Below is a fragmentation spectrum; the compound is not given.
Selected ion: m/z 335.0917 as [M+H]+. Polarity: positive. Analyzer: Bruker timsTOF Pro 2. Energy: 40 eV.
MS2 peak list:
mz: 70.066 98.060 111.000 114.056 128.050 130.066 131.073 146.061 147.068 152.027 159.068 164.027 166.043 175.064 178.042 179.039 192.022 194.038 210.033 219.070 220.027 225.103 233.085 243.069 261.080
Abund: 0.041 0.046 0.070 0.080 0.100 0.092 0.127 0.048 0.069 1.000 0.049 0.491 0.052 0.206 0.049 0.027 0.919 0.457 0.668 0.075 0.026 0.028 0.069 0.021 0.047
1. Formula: C15H15ClN4O3
2. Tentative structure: Cc1c(C(=O)N2CCCC2C(=O)O)nnn1-c1ccccc1Cl
